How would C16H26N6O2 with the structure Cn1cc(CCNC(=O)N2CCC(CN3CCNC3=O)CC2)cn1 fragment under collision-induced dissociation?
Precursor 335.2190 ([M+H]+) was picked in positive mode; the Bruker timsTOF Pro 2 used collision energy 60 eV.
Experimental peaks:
big peaks [30-100%]: 99.0559 [C4H7N2O+]
mid-size peaks [5-30%]: 98.0971 [C6H12N+] / 87.0558 [C3H7N2O+]
small peaks [0-5%]: 109.0769 [C6H9N2+] / 167.1187 [C9H15N2O+] / 70.0293 [C3H4NO+] / 82.0657 [C5H8N+] / 81.0705 [C6H9+]
CCS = 170.1
